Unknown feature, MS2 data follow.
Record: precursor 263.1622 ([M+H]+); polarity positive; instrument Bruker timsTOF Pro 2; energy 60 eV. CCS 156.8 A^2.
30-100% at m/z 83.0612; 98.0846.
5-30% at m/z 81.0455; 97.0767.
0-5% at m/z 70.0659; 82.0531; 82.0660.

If [M+H]+ is correct, the neutral compound is 263.1622 - 1.0073 = 262.1549 Da.
A 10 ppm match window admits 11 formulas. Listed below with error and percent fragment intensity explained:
C9H19FN6O2 -1.6 ppm, 100%
C12H18N6O +2.7 ppm, 100%
C10H23N4O2P -3.6 ppm, 100%
C12H26N2S2 +4.5 ppm, 97%
Result: C12H18N6O (+2.7 ppm, RDBE 7). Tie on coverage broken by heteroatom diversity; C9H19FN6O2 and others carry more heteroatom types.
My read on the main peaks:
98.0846 C5H10N2+, loss of C7H9N4O
97.0767 C5H9N2+, loss of C7H10N4O
83.0612 C4H7N2+, loss of C8H12N4O
81.0455 C4H5N2+, loss of C8H14N4O
Candidate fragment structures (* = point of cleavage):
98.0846 *C1CN(*)CCN1C
97.0767 *C1CN(*)CCN1C
83.0612 *Cc1cc[nH]n1
81.0455 *Cc1cc[nH]n1
Hence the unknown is Cc1noc(C2CN(Cc3cc[nH]n3)CCN2C)n1, corresponding to C12H18N6O.
